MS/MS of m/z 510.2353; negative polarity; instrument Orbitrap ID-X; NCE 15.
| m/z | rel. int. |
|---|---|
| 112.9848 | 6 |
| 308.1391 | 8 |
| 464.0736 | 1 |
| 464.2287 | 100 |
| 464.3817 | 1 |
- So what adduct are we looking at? [M+HCOO]-
- What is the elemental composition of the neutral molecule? C25H31N5O4
- Peak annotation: 464.2287 C25H30N5O4-, 308.1391 C18H18N3O2-
- 2D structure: O=C(NCCN1CCOCC1)Nc1ccc(C(=O)C=Cc2cccc(N3CCOCC3)n2)cc1
